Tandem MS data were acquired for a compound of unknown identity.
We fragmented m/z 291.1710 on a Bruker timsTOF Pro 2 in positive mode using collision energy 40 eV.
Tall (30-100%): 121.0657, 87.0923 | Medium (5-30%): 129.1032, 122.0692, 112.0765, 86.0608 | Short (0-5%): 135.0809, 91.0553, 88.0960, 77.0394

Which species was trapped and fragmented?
[M+H]+
Proposed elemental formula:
C16H22N2O3
Give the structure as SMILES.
C1CN(C(=O)CCc2ccc(OC)cc2)CCN1C(C)=O
